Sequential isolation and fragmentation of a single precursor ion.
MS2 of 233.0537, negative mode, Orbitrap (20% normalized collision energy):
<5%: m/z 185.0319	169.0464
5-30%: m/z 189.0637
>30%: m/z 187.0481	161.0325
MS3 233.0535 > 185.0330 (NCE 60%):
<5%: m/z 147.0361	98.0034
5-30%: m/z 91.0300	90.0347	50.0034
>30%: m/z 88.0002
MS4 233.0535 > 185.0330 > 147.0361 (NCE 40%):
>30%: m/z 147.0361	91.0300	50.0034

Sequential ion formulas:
C9H8F3N2O2- -(CH4O2)-> C8H4F3N2- -(F2)-> C8H4FN2-
Q: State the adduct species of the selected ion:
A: [M-H]-
Q: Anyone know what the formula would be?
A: C9H9F3N2O2
Q: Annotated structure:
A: O=C(O)C1CCCn2cc(C(F)(F)F)nc21
